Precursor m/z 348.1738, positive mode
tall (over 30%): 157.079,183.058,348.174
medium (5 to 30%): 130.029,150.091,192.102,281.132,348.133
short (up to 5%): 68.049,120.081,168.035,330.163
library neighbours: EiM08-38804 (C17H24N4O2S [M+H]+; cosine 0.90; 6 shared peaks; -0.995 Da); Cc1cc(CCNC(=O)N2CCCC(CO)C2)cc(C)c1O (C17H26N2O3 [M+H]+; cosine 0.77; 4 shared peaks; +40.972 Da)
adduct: [M+H]+
formula: C18H25N3O2S
precursor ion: C18H26N3O2S+
fragments: 192.102 C11H14NO2+; 183.058 C8H11N2OS+; 157.079 C7H13N2S+
smiles: CC(C)(C)c1csc(NC(=O)CC2(n3cccc3)CCOCC2)n1
instrument: Orbitrap ID-X
collision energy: stepped or merged NCE 20/30/60
